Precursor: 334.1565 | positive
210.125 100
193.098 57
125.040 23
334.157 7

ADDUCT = [M+H]+
CANDIDATE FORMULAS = C17H20FN3O3 (+1.1 ppm), C11H22F3N3O5 (-5.8 ppm), C13H16FN9O (+9.1 ppm); 47 CHNOPSFCl formulas within 10 ppm
FORMULA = C17H20FN3O3
SMILES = Cc1nc(C(C)(C)C)[nH]c(=O)c1C(=O)NCc1ccc(O)c(F)c1
INSTRUMENT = Bruker timsTOF Pro 2
COLLISION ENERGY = 20 eV
CCS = 185.5
